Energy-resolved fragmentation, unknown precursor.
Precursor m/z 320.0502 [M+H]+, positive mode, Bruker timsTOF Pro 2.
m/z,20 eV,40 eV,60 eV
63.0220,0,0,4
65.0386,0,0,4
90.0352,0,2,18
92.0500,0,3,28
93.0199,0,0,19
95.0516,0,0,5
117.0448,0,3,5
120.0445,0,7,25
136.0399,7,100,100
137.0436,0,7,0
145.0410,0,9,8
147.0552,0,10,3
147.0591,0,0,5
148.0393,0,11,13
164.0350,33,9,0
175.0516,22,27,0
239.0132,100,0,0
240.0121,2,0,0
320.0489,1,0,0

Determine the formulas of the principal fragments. 239.0132 C9H7N2O4S+. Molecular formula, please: C11H11F2N3O4S. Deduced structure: COC(=O)c1ccc2c(S(=O)(=O)NCC(F)F)ncn2c1.
